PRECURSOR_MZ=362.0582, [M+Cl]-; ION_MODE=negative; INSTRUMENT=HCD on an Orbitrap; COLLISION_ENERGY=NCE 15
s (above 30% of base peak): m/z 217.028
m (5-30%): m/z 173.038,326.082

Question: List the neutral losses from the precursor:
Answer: ClH (hydrogen chloride) to 326.082
Question: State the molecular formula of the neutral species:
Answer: C13H17N3O5S
Question: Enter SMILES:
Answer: CCN1C=C(C(=O)OCc2c(C)noc2C)C(C)=NS1(=O)=O
Question: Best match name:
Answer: (3,5-DIMETHYL-4-ISOXAZOLYL)METHYL 2-ETHYL-5-METHYL-2H-1,2,6-THIADIAZINE-4-CARBOXYLATE 1,1-DIOXIDE
